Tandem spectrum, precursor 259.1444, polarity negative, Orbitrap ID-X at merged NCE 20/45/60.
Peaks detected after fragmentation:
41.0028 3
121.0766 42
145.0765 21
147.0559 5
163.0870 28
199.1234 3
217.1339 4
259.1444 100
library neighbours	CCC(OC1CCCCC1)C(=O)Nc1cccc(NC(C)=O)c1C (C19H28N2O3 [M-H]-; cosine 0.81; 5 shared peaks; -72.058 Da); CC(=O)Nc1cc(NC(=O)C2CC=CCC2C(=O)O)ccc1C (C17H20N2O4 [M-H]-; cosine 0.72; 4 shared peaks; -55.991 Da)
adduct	[M-H]-
formula	C15H20N2O2
fragments	217.1339 C13H17N2O-; 163.0870 C9H11N2O-; 147.0559 C8H7N2O-; 145.0765 C9H9N2-; 121.0766 C7H9N2-
smiles	N(C(=O)C1CC1(C)C)c1cccc(NC(C)=O)c1C
